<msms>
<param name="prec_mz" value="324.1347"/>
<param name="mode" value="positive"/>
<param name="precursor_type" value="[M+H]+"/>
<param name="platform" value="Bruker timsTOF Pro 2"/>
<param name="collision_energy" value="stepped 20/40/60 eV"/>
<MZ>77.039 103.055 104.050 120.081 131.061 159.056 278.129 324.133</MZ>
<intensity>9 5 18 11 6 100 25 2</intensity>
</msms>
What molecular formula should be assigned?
C18H17N3O3
Give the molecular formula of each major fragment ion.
278.129 C17H16N3O+, 159.056 C9H7N2O+, 120.081 C8H10N+
Identify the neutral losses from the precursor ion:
CH2O2 (formic acid (or H2O + CO)) to 278.129
What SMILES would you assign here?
N(C(=O)c1n[nH]c2ccc(C)cc12)C(Cc1ccccc1)C(=O)O
